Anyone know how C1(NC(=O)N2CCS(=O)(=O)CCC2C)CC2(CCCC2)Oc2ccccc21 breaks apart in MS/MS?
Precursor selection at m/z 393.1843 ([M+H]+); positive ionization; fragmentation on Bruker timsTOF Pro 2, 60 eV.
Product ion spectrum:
above 30% of base peak | 107.050 [C7H7O+] 145.065 [C10H9O+]
5-30% | 77.040 [C6H5+] 91.055 [C7H7+] 105.070 [C8H9+] 117.071 [C9H9+] 119.050 [C8H7O+] 127.055 [C10H7+] 131.050 [C9H7O+] 133.066 [C9H9O+] 159.081 [C11H11O+] 187.113 [C13H15O+]
CCS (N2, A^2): 191.9
